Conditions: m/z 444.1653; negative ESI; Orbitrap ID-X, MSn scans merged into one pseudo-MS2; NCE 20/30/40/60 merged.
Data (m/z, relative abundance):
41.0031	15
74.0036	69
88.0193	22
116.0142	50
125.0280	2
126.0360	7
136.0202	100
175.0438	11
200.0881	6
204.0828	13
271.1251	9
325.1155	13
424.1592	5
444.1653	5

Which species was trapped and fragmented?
[M-H]-
Formula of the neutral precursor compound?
C22H22F3N5O2
Which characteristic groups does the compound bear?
amide, benzene ring, aryl fluoride
Resolved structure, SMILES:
N(C(=O)CN(CC)C(=O)c1nnn(Cc2ccc(F)cc2)c1CC)c1c(F)cccc1F
